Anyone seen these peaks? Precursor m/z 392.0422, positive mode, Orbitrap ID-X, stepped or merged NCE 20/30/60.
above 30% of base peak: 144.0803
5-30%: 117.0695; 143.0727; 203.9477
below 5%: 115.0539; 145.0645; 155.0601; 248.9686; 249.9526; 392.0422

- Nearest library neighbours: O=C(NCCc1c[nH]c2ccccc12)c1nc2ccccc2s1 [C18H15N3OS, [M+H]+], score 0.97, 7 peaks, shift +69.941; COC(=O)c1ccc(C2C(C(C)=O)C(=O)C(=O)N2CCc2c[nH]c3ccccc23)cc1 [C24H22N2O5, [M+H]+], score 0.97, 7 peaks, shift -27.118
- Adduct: [M+H]+
- Deduce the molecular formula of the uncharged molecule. C17H18BrN3OS
- Translate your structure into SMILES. CC(C)c1sc(Br)nc1C(=O)NCCc1c[nH]c2ccccc12
